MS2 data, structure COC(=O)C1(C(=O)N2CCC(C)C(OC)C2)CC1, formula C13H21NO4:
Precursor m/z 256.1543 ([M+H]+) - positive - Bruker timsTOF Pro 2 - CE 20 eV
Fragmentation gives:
>30% | 127.0396
5-30% | 95.0135,156.0660,192.1025,224.1287,256.1550
<5% | 81.0705,124.0764,144.0660
